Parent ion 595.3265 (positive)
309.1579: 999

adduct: [2M+Na]+
neutral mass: 286.1681
formula: C17H22N2O2
precursor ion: C34H44N4NaO4+
instrument: Bruker timsTOF Pro 2
collision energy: 60 eV
ccs: 247.0
